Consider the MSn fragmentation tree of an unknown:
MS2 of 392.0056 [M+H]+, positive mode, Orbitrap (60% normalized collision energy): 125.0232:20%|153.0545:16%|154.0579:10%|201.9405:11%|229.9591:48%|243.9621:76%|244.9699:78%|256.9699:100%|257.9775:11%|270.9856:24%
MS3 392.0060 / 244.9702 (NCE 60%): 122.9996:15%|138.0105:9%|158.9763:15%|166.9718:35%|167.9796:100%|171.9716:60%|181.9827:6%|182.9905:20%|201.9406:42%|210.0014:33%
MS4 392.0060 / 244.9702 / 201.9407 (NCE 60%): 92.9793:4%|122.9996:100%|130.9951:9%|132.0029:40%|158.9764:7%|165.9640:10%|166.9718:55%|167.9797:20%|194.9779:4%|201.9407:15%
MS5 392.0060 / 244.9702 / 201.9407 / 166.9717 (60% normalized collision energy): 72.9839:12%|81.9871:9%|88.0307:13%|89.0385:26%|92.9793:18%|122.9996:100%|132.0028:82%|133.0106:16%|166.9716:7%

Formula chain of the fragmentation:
C14H16Cl2N3O2S2+, minus C5H9NO2S gives C9H7Cl2N2S+, minus CH3N2 gives C8H4Cl2S+, minus Cl gives C8H4ClS+
Q: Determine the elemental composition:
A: C14H15Cl2N3O2S2
Q: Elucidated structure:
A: CS(=O)(=O)N1CCN(c2nc(-c3ccc(Cl)cc3Cl)cs2)CC1
Q: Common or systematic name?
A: 1-[4-(2,4-dichlorophenyl)-1,3-thiazol-2-yl]-4-(methylsulfonyl)piperazine
